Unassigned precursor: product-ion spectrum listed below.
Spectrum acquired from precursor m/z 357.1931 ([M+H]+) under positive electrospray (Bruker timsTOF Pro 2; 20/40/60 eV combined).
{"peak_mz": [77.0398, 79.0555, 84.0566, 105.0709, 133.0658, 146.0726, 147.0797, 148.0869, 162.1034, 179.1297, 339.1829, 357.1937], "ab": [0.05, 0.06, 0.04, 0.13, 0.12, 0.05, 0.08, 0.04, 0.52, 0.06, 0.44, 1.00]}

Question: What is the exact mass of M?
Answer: 356.1848
Question: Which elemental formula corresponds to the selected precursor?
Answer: C19H25N4O3+
Question: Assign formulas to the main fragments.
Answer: 339.1829 C19H23N4O2+; 162.1034 C9H12N3+; 133.0658 C9H9O+; 105.0709 C8H9+; 79.0555 C6H7+
Question: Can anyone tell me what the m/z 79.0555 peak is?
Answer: C6H7+
Question: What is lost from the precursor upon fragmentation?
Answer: H2O (water) to 339.1829
Question: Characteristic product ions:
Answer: 77.0398 = phenyl
Question: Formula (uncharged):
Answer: C19H24N4O3
Question: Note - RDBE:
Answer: 10
Question: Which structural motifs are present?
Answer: amide; alcohol; benzene ring
Question: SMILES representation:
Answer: Cn1cnnc1C1CC(O)C(CNC(=O)C2(Oc3ccccc3)CC2)C1
